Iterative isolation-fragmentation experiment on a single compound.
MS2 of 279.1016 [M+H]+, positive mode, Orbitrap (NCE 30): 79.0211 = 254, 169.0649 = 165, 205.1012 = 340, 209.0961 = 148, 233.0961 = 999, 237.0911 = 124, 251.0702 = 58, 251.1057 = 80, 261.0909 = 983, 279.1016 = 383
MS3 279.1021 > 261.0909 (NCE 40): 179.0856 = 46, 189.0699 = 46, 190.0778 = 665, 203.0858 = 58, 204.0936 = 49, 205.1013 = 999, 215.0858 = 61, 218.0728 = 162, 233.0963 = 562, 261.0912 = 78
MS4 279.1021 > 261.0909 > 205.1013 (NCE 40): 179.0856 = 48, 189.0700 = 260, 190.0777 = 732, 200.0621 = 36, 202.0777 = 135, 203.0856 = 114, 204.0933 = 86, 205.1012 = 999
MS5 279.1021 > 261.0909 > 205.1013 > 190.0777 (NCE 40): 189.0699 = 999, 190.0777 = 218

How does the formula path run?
C18H15O3+ -(H2O)-> C18H13O2+ -(C2O2)-> C16H13+ -(CH3)-> C15H10+
Formula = C18H14O3
Class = Diterpenoids
Smiles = Cc1cccc2c3c(ccc12)C1=C(C(=O)C3=O)C(C)CO1
Name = Dihydrotanshinone I
